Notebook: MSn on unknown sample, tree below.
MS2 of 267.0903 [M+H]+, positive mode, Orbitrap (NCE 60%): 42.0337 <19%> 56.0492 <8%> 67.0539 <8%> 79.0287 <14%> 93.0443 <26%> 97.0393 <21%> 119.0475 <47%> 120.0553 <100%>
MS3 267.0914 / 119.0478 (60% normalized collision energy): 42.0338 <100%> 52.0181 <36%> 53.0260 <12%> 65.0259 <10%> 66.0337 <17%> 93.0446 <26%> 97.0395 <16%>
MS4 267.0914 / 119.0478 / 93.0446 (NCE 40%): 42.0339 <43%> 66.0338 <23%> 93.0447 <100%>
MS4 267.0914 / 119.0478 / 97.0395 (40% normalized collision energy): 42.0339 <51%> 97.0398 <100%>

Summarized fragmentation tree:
C11H15N4O2S+, minus C5H10NO2S gives C6H5N3+, minus CN gives C5H5N2+
FORMULA: C11H14N4O2S
SMILES: CCC1CC1NS(=O)(=O)c1cnc2cccnn12
